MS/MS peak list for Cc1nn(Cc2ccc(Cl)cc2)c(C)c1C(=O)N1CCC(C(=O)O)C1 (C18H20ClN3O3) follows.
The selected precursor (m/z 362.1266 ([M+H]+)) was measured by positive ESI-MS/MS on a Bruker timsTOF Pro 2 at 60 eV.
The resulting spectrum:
# Big peaks (>30%)
125.016 [C7H6Cl+]
# Mid-size peaks (5-30%)
89.039 [C7H5+], 99.000
# Small peaks (<5%)
90.047 [C7H6+]
Ion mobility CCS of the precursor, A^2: 188.7
